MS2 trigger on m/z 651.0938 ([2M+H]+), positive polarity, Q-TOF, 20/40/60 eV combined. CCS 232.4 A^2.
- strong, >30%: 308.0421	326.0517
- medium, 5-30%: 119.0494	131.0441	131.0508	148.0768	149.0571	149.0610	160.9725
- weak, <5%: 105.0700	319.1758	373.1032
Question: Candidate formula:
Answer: C14H15NO4S2
Question: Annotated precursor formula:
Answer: C28H31N2O8S4+
Question: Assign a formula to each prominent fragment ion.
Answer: 326.0517 C14H16NO4S2+, 308.0421 C14H14NO3S2+, 160.9725 C5H5O2S2+, 149.0610 C9H9O2+, 148.0768 C9H10NO+, 131.0508 C9H7O+, 119.0494 C8H7O+, 105.0700 C8H9+
Question: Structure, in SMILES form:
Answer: Cc1ccsc1S(=O)(=O)NCCc1ccc(C(=O)O)cc1
Question: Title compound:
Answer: 4-[2-(3-methylthiophene-2-sulfonamido)ethyl]benzoic acid
